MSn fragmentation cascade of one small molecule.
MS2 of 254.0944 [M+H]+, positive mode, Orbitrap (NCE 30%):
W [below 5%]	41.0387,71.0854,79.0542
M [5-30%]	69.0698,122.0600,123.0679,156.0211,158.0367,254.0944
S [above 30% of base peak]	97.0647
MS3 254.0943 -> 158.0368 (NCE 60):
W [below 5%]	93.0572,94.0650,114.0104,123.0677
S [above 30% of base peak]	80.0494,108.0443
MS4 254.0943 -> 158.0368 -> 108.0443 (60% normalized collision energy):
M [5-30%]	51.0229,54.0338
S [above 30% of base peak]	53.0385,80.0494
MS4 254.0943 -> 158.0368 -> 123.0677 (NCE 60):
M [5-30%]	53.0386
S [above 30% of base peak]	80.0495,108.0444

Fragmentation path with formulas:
C13H17ClNO2+ -(C6H8O)-> C7H9ClNO+ -(CH3Cl)-> C6H6NO+
C13H17ClNO2+ -(C6H8O)-> C7H9ClNO+ -(Cl)-> C7H9NO+
Formula: C13H16ClNO2
Smiles: C1C(C(=O)Nc2ccc(OC)c(Cl)c2)C1(C)C
